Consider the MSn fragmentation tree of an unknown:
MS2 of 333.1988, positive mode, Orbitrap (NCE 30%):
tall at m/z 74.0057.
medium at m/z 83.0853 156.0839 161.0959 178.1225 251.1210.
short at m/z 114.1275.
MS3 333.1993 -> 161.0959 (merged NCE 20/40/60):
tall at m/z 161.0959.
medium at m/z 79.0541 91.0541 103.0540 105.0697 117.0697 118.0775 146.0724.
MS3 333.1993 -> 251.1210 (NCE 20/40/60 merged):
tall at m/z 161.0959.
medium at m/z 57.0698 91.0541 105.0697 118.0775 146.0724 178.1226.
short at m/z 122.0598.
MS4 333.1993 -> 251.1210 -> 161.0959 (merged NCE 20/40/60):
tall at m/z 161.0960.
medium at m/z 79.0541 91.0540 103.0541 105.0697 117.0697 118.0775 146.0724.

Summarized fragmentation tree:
C19H29N2OS+ -(C8H16N2S)-> C11H13O+
C19H29N2OS+ -(C6H10)-> C13H19N2OS+ -(C2H6N2S)-> C11H13O+
{"adduct": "[M+H]+", "formula": "C19H28N2OS", "smiles": "CN(C(=S)NC(=O)c1ccc(C(C)(C)C)cc1)C1CCCCC1"}
